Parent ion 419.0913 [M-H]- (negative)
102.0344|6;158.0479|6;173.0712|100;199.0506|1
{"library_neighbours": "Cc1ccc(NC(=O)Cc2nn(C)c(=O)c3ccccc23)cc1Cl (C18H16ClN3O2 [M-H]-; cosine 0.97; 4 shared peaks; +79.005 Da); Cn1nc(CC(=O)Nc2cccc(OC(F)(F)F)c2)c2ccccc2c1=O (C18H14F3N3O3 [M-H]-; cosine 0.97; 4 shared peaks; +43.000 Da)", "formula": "C22H17ClN4O3", "precursor_ion": "C22H16ClN4O3-", "groups": "amide; benzene ring; pyridine; aryl chloride", "smiles": "Cn1nc(CC(=O)Nc2ccc(Oc3ccncc3)c(Cl)c2)c2ccccc2c1=O", "instrument": "Orbitrap ID-X", "collision_energy": "NCE 30"}
